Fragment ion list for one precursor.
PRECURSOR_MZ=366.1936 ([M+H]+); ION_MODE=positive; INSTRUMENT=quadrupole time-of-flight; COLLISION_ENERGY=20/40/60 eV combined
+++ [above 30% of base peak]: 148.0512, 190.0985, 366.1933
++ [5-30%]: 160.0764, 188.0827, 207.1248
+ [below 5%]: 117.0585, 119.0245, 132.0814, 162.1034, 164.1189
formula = C20H23N5O2
smiles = O=C(Nc1ccc(N2CCCC2)nc1)NC1CC(=O)N(c2ccccc2)C1
name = 3-(5-oxo-1-phenylpyrrolidin-3-yl)-1-[6-(pyrrolidin-1-yl)pyridin-3-yl]urea
